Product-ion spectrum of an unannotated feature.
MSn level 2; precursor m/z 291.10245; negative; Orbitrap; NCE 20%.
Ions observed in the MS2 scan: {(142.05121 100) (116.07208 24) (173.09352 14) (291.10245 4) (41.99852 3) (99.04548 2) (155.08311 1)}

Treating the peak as [M-H]- leaves a neutral of 291.10245 + 1.0073 = 292.1097 Da.
Entry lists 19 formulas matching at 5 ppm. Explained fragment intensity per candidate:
C9H14F2N6O3 +0.6 ppm, 100%
C10H18FN4O3P -1.1 ppm, 100%
C7H16F4N6S +1.4 ppm, 79%
C11H20N2O5S +1.5 ppm, 100%
C13H17N4O2P +2.8 ppm, 21%
Same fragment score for C11H20N2O5S and C9H14F2N6O3; reported formula C11H20N2O5S (error +1.5 ppm, RDBE 3).
Explained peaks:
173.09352 C7H13N2O3-, loss of C4H6O2S
142.05121 C6H8NO3-, loss of C5H11NO2S
116.07208 C5H10NO2-, loss of C6H9NO3S
41.99852 CNO-, loss of C10H19NO4S; cyanate
Best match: OC(=O)C(NC(=O)N(C)C1CCS(=O)(=O)C1)C(C)C [C11H20N2O5S]
